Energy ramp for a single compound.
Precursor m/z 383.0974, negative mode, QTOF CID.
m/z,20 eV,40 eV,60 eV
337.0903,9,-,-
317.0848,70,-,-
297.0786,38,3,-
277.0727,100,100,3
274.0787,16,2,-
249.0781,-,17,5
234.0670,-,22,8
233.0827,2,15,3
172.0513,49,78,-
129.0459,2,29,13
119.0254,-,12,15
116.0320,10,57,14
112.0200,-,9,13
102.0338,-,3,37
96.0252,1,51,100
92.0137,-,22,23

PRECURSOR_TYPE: [M+HCOO]-. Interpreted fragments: 317.0848 C15H11F2N4O2-, 297.0786 C15H10FN4O2-, 277.0727 C15H9N4O2-, 274.0787 C14H10F2N3O-, 249.0781 C14H9N4O-, 234.0670 C14H8N3O-, 233.0827 C14H9N4-, 172.0513 C9H6N3O-. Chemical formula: C15H13F3N4O2. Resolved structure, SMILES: NC(=O)C1CN(C(=O)c2cnc3ccccc3n2)CC1C(F)(F)F.
